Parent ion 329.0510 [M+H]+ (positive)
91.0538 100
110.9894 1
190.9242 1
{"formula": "C17H13ClN2OS", "precursor_ion": "C17H14ClN2OS+", "rdbe": "12", "groups": "thioether; benzene ring; aryl chloride", "smiles": "O=c1c(SCc2ccccc2)cc(Cl)nn1-c1ccccc1", "instrument": "Orbitrap ID-X", "collision_energy": "30% (normalized)"}
